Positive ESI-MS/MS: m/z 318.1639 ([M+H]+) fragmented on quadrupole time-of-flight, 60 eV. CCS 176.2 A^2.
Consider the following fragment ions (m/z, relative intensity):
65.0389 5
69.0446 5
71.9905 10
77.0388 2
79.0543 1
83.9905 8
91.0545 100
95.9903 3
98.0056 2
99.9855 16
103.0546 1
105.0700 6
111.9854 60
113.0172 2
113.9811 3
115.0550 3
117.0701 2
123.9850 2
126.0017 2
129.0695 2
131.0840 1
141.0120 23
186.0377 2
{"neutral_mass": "317.1562", "precursor_ion": "C17H24N3OS+", "fragments": "141.0120 C5H5N2OS+; 111.9854 C4H2NOS+; 91.0545 C7H7+", "diagnostic_ions": "91.0545 = benzyl/tropylium", "formula": "C17H23N3OS", "rdbe": "8", "groups": "amide; primary amine; benzene ring; thiazole", "name": "2-(aminomethyl)-N-(1-phenylhexan-3-yl)-1,3-thiazole-4-carboxamide", "smiles": "CCCC(CCc1ccccc1)NC(=O)c1csc(CN)n1"}
